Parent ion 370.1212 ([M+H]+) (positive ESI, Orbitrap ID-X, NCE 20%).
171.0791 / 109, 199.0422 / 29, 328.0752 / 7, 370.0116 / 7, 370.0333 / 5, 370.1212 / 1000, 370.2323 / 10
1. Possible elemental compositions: C16H23ClF3NOS (-0.5 ppm), C21H20ClNO3 (+2.0 ppm), C19H19N3O3S (-2.1 ppm); 54 CHNOPSFCl formulas within 5 ppm
2. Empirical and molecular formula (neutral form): C19H19N3O3S
3. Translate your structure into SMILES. CCCOc1ccc(S(=O)(=O)Nc2cccc(-c3cccnc3)n2)cc1
